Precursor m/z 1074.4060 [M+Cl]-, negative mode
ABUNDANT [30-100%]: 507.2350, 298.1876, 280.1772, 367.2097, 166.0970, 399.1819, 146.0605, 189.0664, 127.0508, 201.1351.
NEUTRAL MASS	1039.4368
FORMULA	C46H65N13O11S2
FRAGMENTS	201.1351 C8H17N4O2-
CLASS	Carboxylic acids and derivatives / Amino acids, peptides, and analogues
SMILES	NCCCCC(NC(=O)C1CCCN1C(=O)C1CSSCC(N)C(=O)NC(Cc2ccccc2)C(=O)NC(Cc2ccccc2)C(=O)NC(CCC(N)=O)C(=O)NC(CC(N)=O)C(=O)N1)C(=O)NCC(N)=O
NAME	Felypressin
INSTRUMENT	Orbitrap ID-X
COLLISION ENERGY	NCE 20/30/60 merged
